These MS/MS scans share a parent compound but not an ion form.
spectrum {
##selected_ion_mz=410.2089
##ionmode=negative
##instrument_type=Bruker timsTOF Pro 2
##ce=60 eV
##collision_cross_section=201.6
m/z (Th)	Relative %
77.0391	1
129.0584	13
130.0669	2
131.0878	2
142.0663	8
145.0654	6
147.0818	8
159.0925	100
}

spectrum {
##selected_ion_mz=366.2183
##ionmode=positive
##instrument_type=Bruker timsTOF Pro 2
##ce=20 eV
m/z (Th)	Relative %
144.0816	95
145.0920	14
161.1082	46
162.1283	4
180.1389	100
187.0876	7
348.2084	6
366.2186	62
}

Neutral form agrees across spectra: 365.2107 from 410.2089 as [M+HCOO]-, 365.2110 from 366.2183 as [M+H]+.
Formula: C22H27N3O2
Fragments: from the [M+HCOO]- precursor, 159.0925 C10H11N2-, 147.0818 C10H11O-, 145.0654 C10H9O-, 142.0663 C10H8N-, 129.0584 C9H7N-
Smiles: CC(CO)(CNC(=O)NCCc1c[nH]c2ccccc12)Cc1ccccc1
